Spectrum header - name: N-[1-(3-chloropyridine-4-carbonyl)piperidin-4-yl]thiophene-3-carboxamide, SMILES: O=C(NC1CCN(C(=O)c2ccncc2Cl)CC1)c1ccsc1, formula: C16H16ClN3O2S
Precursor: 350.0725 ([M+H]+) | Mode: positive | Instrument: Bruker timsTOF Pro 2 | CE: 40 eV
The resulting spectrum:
82.066	4	C5H8N+
82.995	4	C4H3S+
110.991	100	C5H3OS+
114.011	54	C5H5ClN+
139.990	24	C6H3ClNO+
169.017	4	C7H6ClN2O+
187.087	13	C11H11N2O+
223.064	6	C11H12ClN2O+
CCS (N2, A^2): 185.8
